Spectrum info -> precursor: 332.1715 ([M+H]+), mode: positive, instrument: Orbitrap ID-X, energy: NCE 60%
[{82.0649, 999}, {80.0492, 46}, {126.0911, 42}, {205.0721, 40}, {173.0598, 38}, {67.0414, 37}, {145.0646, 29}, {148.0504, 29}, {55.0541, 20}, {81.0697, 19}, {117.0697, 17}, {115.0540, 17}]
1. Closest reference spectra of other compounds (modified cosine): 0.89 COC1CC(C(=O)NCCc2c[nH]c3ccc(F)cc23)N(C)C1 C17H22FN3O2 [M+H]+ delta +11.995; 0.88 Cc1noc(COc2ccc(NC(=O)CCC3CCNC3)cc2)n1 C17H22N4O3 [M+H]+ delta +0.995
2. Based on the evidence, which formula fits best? C16H21N5O3
3. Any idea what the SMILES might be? Cn1c(=O)c2cc(NC(=O)CCC3CCNC3)cnc2n(C)c1=O
4. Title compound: N-{1,3-dimethyl-2,4-dioxo-1H,2H,3H,4H-pyrido[2,3-d]pyrimidin-6-yl}-3-(pyrrolidin-3-yl)propanamide
